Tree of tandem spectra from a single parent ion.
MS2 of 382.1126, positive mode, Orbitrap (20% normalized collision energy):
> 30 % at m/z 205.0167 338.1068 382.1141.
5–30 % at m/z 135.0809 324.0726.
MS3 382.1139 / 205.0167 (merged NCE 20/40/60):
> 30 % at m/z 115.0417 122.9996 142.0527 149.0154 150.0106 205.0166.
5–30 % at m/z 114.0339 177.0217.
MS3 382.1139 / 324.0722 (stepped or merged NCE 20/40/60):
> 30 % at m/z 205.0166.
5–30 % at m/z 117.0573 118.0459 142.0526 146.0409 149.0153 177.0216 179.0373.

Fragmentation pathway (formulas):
C19H18BClN3O3+, minus C9H12BNO2 gives C10H6ClN2O+
C19H18BClN3O3+, minus C3H6O gives C16H12BClN3O2+
1. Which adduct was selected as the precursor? [M+H]+
2. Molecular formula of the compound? C19H17BClN3O3
3. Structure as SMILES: B1(O)OC(C)(C)c2ccc(NC(=O)c3ccc(-n4cccn4)cc3Cl)cc21
